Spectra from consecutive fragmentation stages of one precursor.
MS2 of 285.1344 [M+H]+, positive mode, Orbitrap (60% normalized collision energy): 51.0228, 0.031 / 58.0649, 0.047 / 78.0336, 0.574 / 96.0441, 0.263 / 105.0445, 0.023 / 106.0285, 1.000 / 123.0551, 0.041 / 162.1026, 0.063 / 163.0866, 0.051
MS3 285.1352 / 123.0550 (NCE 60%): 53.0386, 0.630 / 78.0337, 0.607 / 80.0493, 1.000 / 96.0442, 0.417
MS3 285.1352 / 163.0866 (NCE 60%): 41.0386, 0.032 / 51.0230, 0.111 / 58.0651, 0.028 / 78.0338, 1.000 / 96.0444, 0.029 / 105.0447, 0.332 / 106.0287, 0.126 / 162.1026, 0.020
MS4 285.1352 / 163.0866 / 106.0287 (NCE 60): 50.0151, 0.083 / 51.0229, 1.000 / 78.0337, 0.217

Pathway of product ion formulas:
C15H17N4O2+, minus C9H10N2O gives C6H7N2O+
C15H17N4O2+, minus C6H6N2O gives C9H11N2O+, minus C3H7N gives C6H4NO+
1. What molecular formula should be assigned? C15H16N4O2
2. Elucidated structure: CC(CNC(=O)c1cccnc1)NC(=O)c1cccnc1
3. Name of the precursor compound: Nicaraven
